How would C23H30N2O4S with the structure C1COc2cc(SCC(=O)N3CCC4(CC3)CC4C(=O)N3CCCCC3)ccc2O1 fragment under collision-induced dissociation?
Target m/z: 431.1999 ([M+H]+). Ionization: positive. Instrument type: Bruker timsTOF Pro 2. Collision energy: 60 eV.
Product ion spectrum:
77.038 9
79.054 8
81.070 20
84.081 6
86.097 100
91.054 9
93.070 19
109.065 36
110.097 13
112.076 25
120.081 15
121.065 11
137.060 36
138.092 48
167.017 7
178.087 10
181.032 62
194.155 17
